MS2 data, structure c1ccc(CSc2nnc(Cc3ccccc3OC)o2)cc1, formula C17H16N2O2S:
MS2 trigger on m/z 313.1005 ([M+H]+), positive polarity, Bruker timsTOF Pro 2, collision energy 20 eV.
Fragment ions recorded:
91.055 / 100 = C7H7+; 121.066 / 14 = C8H9O+; 211.112 / 6; 313.101 / 42 = C17H17N2O2S+
